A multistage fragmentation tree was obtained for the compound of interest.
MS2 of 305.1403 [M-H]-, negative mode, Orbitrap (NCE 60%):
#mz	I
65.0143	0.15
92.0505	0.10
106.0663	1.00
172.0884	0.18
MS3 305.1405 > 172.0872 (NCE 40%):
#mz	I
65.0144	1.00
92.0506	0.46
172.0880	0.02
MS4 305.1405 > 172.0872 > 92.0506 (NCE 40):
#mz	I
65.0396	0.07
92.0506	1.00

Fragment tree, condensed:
C18H17N4O- -(C8H7NO)-> C10H10N3- -(C4H4N2)-> C6H6N-
formula	C18H18N4O
smiles	n1c(C)cc(NC(=O)Nc2ccc(C)cc2)n1-c1ccccc1
name	N-(4-methylphenyl)-N'-(3-methyl-1-phenyl-1H-pyrazol-5-yl)urea
